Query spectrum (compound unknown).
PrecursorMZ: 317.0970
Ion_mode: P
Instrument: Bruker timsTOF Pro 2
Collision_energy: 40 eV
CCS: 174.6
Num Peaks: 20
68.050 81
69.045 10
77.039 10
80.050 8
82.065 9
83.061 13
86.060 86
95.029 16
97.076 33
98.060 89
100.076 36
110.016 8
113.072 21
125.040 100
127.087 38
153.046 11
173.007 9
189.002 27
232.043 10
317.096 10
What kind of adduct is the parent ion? [M+H]+. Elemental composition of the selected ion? C13H18FN2O4S+. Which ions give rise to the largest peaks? 189.002 C7H6FO3S+; 127.087 C6H11N2O+; 125.040 C7H6FO+; 100.076 C5H10NO+; 98.060 C5H8NO+; 97.076 C5H9N2+; 86.060 C4H8NO+; 68.050 C4H6N+. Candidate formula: C13H17FN2O4S. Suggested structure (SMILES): COc1cc(S(=O)(=O)N2CCOC3CNCC32)ccc1F.
